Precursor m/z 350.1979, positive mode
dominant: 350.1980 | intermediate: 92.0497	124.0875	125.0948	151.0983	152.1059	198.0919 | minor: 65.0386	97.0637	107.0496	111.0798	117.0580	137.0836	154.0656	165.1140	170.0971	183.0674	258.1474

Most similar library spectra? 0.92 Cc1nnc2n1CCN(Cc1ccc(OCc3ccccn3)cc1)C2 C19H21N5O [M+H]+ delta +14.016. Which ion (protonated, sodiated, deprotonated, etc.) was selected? [M+H]+. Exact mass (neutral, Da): 349.1903. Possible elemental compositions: C20H23N5O (+1.0 ppm), C17H24FN5O2 (-2.2 ppm), C14H25F2N5O3 (-5.5 ppm), C17H27N5OS (-8.6 ppm); 31 CHNOPSFCl formulas within 10 ppm. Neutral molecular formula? C20H23N5O. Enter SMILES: CCc1nnc2n1CCN(Cc1ccc(OCc3ccccn3)cc1)C2. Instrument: Bruker timsTOF Pro 2. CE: 20/40/60 eV combined. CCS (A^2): 172.8.
